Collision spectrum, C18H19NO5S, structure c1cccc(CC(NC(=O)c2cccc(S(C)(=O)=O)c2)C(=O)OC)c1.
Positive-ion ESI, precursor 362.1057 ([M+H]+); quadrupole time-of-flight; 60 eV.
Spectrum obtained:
- TALL (> 30 %): 155.017 183.014
- MEDIUM (5–30 %): 77.039 78.047 79.054 91.055 105.034 106.041 107.050 109.011 109.029
- SHORT (≤ 5 %): 81.034 97.011 99.027 108.021 173.027
CCS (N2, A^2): 179.1
